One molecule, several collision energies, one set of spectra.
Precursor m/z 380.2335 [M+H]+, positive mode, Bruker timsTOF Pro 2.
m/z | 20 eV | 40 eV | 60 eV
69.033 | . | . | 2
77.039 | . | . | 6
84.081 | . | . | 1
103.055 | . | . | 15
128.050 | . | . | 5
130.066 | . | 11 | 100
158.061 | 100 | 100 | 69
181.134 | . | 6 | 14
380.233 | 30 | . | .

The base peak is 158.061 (C10H8NO+) when the collision energy is low and 130.066 (C9H8N+) when it is high.
FORMULA	C23H29N3O2
SMILES	c12ccc(C(=O)N3CCC(C4CCN(C(=O)C5CC5)CC4)C3)cc1n(C)cc2
NAME	6-[3-(1-cyclopropanecarbonylpiperidin-4-yl)pyrrolidine-1-carbonyl]-1-methyl-1H-indole
